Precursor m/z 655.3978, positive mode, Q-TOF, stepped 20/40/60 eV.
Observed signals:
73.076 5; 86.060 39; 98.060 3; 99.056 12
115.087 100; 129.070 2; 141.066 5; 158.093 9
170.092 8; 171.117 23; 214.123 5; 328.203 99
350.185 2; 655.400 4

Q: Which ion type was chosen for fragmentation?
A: [2M+H]+
Q: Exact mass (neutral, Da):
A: 327.1947
Q: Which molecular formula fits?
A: C19H25N3O2
Q: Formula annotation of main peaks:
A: 328.203 C19H26N3O2+, 171.117 C13H15+, 170.092 C7H12N3O2+, 158.093 C6H12N3O2+, 115.087 C5H11N2O+, 99.056 C4H7N2O+, 86.060 C4H8NO+, 73.076 C3H9N2+
Q: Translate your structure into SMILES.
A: O=C1CCN(C(=O)NCC2CC23CCCc2ccccc23)CCN1
